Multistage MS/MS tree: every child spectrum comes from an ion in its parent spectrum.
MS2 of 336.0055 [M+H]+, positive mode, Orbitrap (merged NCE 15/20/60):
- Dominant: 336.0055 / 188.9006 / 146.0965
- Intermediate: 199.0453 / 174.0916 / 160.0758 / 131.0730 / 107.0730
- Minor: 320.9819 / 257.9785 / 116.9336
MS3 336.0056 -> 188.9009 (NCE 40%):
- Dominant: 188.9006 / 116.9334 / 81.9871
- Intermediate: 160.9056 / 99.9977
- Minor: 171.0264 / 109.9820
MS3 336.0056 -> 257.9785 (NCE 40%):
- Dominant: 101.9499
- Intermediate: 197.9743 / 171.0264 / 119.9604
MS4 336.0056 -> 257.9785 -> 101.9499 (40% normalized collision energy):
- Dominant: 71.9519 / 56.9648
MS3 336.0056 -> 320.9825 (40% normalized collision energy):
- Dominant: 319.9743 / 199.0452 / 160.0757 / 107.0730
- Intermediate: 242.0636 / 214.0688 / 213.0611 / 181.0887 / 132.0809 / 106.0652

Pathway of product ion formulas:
C15H15BrNOS+ -(C10H13N)-> C5H2BrOS+
C15H15BrNOS+ -(CH3)-> C14H12BrNOS+
1. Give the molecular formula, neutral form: C15H14BrNOS
2. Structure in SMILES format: CN(C)c1ccc(C=CC(=O)c2ccc(Br)s2)cc1
